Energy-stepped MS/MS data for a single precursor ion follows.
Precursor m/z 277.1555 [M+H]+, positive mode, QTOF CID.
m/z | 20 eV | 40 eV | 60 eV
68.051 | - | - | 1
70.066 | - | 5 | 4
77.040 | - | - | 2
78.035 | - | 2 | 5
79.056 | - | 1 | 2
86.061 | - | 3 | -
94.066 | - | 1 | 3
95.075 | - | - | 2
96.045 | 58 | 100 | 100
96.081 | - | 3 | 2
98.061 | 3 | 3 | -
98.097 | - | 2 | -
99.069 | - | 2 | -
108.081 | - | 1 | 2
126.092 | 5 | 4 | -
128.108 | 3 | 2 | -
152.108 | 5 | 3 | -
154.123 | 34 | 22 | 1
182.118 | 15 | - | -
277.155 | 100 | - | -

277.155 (C15H21N2O3+) is most intense at low collision energy but is overtaken by 96.045 (C5H6NO+) at high collision energy.
1. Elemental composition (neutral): C15H20N2O3
2. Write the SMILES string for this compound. CC(Oc1cccnc1)C(=O)N1CCOCC1C1CC1
